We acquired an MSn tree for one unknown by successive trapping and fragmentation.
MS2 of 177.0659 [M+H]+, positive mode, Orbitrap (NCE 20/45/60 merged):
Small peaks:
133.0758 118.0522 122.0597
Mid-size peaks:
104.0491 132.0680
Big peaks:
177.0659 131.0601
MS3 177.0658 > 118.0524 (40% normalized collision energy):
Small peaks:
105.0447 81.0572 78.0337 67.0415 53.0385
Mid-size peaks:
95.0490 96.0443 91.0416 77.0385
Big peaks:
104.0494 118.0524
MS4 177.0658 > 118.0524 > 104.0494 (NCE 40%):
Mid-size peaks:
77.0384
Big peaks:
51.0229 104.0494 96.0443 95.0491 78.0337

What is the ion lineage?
C9H9N2O2+ -(C2H3O2)-> C7H6N2+ -(N)-> C7H6N+
Anyone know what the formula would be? C9H8N2O2
Best-matching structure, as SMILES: O=C(O)Cc1c[nH]c2ncccc12
